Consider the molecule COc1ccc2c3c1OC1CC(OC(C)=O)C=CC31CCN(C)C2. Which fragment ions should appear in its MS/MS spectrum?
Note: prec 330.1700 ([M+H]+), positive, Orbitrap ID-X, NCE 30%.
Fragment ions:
Ion m/z | 44.0494 | 58.0650 | 133.0883 | 198.0674 | 209.0960 | 213.0909 | 225.0910 | 231.1015 | 255.1255 | 270.1489 | 288.1595 | 330.1699
rel. int. | 0.05 | 0.13 | 0.04 | 0.05 | 0.19 | 1.00 | 0.09 | 0.06 | 0.04 | 0.43 | 0.05 | 0.17
label | C2H6N+ | C3H8N+ | C9H11N+ | C13H10O2+ | C15H13O+ | C14H13O2+ | C15H13O2+ | C14H15O3+ | C16H17NO2+ | C17H20NO2+ | C17H22NO3+ | C19H24NO4+
